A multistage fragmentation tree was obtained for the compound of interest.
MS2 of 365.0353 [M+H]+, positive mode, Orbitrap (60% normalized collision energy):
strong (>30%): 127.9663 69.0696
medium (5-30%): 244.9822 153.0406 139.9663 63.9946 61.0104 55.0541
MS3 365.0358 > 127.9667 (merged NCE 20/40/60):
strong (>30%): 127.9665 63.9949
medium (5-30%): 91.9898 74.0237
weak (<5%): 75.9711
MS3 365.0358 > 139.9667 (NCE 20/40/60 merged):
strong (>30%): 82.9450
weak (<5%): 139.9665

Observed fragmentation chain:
C12H21Cl4N2O2+ -(C10H17Cl2NO)-> C2H4Cl2NO+
C12H21Cl4N2O2+ -(C9H17Cl2NO)-> C3H4Cl2NO+
Q: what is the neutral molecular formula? C12H20Cl4N2O2. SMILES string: O=C(NCCCCCCCCNC(=O)C(Cl)Cl)C(Cl)Cl.
